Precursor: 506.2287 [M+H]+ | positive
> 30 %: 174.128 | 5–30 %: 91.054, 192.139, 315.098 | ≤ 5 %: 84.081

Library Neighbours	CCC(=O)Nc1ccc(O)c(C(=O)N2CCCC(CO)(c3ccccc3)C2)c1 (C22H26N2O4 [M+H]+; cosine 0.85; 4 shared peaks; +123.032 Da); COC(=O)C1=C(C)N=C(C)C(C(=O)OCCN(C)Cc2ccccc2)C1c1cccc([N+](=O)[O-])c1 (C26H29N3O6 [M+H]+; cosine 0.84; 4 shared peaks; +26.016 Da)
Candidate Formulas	C28H31N3O6 (+0.3 ppm), C17H36FN5O9S (-0.7 ppm), C19H41FN3O5PS2 (+1.0 ppm); 127 CHNOPSFCl formulas within 5 ppm
Formula	C28H31N3O6
Precursor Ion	C28H32N3O6+
Class	Piperidines / Benzylpiperidines
Name	Benidipine
Smiles	COC(=O)C1=C(C)NC(C)=C(C(=O)OC2CCCN(Cc3ccccc3)C2)C1c1cccc([N+](=O)[O-])c1
Instrument	Orbitrap ID-X
Collision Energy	30% (normalized)
